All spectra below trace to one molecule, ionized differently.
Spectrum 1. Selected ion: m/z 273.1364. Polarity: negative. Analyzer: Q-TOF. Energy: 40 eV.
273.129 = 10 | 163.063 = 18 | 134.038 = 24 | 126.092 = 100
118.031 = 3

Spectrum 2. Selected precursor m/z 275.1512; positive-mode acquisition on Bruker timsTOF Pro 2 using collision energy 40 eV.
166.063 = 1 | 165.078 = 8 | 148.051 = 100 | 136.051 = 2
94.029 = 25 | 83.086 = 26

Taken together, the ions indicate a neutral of 274.1437 from 273.1364 as [M-H]-; 274.1439 from 275.1512 as [M+H]+.
FORMULA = C14H18N4O2
FRAGMENTS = from the [M+H]+ precursor, 165.078 C7H9N4O+; 148.051 C7H6N3O+; 83.086 C6H11+
SMILES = O=C(NCc1nc(-c2ccco2)n[nH]1)C1CCCCC1
NAME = N-{[3-(furan-2-yl)-1H-1,2,4-triazol-5-yl]methyl}cyclohexanecarboxamide
